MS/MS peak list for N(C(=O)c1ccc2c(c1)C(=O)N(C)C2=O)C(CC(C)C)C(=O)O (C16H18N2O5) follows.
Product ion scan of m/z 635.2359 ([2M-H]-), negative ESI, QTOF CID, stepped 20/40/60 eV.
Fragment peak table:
m/z: 317.115, 273.126, 160.041, 188.059
norm. int.: 100, 83, 56, 17
ann: C16H17N2O5-, C15H17N2O3-, C9H6NO2-, C10H8N2O2-
Collision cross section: 250.5
